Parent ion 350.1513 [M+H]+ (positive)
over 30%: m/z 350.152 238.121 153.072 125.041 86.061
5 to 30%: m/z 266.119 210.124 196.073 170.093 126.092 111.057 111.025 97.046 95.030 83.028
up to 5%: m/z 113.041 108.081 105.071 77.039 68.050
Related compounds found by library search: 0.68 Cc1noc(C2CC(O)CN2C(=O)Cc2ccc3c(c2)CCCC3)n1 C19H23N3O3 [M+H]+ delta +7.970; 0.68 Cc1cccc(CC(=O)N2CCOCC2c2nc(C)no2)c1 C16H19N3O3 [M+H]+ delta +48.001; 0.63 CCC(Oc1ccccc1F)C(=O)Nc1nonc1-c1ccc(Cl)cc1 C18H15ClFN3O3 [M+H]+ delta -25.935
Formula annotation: C17H20FN3O4
Assign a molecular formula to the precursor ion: C17H21FN3O4+
Interpreted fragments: 153.072 C9H10FO+, 125.041 C7H6FO+, 86.061 C4H8NO+
How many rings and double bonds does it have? 9
Connectivity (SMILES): CCC(Oc1ccccc1F)C(=O)N1CC(O)CC1c1nc(C)no1
Name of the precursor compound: 2-(2-fluorophenoxy)-1-[(2R,4R)-4-hydroxy-2-(3-methyl-1,2,4-oxadiazol-5-yl)pyrrolidin-1-yl]butan-1-one
Which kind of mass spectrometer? Bruker timsTOF Pro 2
Energy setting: stepped 20/40/60 eV
CCS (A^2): 176.3
